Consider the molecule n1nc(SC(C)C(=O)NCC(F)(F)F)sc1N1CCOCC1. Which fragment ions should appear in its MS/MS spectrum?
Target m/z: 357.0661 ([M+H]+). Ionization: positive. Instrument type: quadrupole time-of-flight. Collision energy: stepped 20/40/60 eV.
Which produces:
# Peak m/z;I;ion
69.0448;127;
86.0059;77;C3H4NS+
106.0101;120;C3H2F2NO+
113.0713;439;
114.0554;123;
126.0165;58;C3H3F3NO+
126.0530;49;C4H7F3N+
130.0325;152;
154.0980;351;
182.0930;170;
203.0182;48;
204.0258;79;C6H10N3OS2+
230.0419;138;C8H12N3OS2+
258.0373;999;C9H12N3O2S2+
260.0331;94;
357.0664;710;C11H16F3N4O2S2+
CCS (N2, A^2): 177.1
